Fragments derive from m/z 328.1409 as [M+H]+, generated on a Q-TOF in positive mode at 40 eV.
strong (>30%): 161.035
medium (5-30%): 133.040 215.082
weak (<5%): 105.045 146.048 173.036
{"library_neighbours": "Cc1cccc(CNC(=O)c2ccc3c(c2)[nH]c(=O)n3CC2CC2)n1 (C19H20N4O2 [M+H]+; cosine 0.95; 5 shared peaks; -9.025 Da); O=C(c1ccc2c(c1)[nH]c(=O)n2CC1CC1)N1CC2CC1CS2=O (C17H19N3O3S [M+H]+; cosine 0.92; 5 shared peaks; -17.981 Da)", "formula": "C16H17N5O3", "precursor_ion": "C16H18N5O3+", "fragments": "215.082 C12H11N2O2+, 161.035 C8H5N2O2+, 133.040 C7H5N2O+", "smiles": "c1c(C(=O)N(C)Cc2ncon2)ccc2c1[nH]c(=O)n2CC1CC1"}
